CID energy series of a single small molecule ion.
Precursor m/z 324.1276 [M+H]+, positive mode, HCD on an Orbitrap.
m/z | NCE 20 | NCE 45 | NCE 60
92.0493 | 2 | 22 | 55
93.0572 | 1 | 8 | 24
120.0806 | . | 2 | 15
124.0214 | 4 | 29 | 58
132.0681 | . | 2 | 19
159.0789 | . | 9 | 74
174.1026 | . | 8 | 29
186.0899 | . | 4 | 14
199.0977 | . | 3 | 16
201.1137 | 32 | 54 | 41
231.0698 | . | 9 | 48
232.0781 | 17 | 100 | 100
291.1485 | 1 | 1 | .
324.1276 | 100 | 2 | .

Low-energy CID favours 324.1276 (C17H18N5S+), whereas high-energy CID favours 232.0781 (C11H12N4S+).
Formula	C17H17N5S
Smiles	Cc1ccc(N2CCn3c(SCc4ccccn4)nnc32)cc1
